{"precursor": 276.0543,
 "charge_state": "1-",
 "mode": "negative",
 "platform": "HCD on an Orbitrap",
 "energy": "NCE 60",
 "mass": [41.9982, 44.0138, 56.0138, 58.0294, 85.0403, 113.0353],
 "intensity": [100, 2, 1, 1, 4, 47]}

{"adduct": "[M-H]-", "formula": "C13H12ClN3O2", "fragments": "113.0353 C4H5N2O2-, 85.0403 C3H5N2O-, 41.9982 CNO-", "class": "Organoheterocyclic compounds > Azolidines > Imidazolidines", "name": "Necrostatin 2", "smiles": "CN1C(=O)NC(Cc2c[nH]c3c(Cl)cccc23)C1=O"}
